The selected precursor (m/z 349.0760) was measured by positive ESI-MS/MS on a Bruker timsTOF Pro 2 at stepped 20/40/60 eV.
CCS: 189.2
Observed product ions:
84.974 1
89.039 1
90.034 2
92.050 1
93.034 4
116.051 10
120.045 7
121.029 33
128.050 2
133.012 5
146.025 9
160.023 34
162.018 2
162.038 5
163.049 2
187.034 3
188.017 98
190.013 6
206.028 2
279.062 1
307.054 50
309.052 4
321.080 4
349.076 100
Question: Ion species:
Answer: [M+H]+
Question: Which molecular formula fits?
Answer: C18H12N4O2S
Question: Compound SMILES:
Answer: O=C(Nc1ccc(-c2nnco2)cc1)c1csc(-c2ccccc2)n1
